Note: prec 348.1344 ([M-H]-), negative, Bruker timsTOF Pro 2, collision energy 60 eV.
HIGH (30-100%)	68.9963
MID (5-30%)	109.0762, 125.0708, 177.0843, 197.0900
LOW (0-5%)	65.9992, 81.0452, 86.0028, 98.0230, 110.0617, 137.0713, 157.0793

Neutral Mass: 349.1413
Precursor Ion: C15H18F4N3O2-
Fragments: 177.0843 C7H11F2N2O-; 109.0762 C6H9N2-; 68.9963 CF3-
Formula: C15H19F4N3O2
Groups: amide, urea, benzene ring, trifluoromethyl, aryl fluoride
Smiles: CCCC(NC(=O)NCc1ccc(F)cc1)C(=O)NCC(F)(F)F
